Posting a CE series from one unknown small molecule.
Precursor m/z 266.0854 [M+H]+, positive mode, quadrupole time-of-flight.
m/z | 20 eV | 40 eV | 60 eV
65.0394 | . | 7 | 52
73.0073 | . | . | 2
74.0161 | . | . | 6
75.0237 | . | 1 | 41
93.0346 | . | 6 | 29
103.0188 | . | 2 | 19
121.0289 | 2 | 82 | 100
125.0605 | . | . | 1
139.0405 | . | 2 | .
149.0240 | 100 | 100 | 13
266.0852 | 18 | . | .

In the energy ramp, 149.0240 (C8H5O3+) starts as the base peak and 121.0289 (C7H5O2+) ends as it.
fragments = 149.0240 C8H5O3+, 121.0289 C7H5O2+, 103.0188 C7H3O+, 93.0346 C6H5O+, 75.0237 C6H3+, 65.0394 C5H5+
formula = C13H15NO3S
smiles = O=C(O)c1cccc(C(=O)N2CCCSCC2)c1
